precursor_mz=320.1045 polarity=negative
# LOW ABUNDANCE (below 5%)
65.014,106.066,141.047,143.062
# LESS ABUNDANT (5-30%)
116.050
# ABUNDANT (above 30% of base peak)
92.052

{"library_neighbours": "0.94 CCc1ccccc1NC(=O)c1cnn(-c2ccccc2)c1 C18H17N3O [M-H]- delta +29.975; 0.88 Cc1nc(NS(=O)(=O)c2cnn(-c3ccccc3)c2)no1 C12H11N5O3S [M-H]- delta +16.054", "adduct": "[M-H]-", "candidate_formulas": "C18H15N3O3 (+1.4 ppm), C13H18F3N3OS (-1.5 ppm), C12H21Cl2N5O (-1.7 ppm), C15H22ClF2NS (-3.7 ppm); 52 CHNOPSFCl formulas within 10 ppm", "formula": "C18H15N3O3", "fragments": "143.062 C9H7N2-, 116.050 C8H6N-, 106.066 C7H8N-, 92.052 C6H6N-", "smiles": "Cc1ccc(C(=O)O)cc1NC(=O)c1cnn(-c2ccccc2)c1", "instrument": "Bruker timsTOF Pro 2", "collision_energy": "60 eV", "ccs": "177.0"}
